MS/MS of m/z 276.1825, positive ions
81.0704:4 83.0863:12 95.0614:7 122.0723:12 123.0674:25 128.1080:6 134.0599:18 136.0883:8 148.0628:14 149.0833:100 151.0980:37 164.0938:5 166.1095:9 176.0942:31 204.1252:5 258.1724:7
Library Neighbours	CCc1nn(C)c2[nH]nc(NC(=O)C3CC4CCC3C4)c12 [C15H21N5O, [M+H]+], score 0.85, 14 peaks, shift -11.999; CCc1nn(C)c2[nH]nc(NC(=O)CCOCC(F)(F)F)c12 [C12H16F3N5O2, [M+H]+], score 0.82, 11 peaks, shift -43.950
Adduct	[M+H]+
Candidate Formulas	C11H22FN5O2 (-1.9 ppm), C14H21N5O (+2.2 ppm), C12H26N3O2P (-3.8 ppm), C9H21F4N5 (+7.0 ppm); 7 CHNOPSFCl formulas within 10 ppm
Formula	C14H21N5O
Fragments	176.0942 C8H10N5+, 151.0980 C7H11N4+, 149.0833 C7H9N4+
Smiles	CCc1nn(C)c2[nH]nc(NC(=O)C3CCCCC3)c12
Instrument	Bruker timsTOF Pro 2
Collision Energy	40 eV
Ccs	172.3
